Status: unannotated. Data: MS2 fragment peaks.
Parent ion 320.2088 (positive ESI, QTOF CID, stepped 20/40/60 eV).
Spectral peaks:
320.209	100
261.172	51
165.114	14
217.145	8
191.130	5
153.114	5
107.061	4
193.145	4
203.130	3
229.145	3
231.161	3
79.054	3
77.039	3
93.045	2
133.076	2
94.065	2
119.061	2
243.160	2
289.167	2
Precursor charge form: [M+H]+
Exact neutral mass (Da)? 319.2008
What's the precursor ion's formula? C16H26N5O2+
Main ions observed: 261.172 C14H21N4O+, 217.145 C12H17N4+, 191.130 C10H15N4+, 165.114 C8H13N4+, 153.114 C7H13N4+
Annotation, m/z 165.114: C8H13N4+
Which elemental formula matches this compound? C16H25N5O2
What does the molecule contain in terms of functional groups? amide; aniline nitrogen; pyrrolidine
Connectivity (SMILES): CCc1nnc(N2CC3COCCC3(C(=O)NC)C2)nc1CC
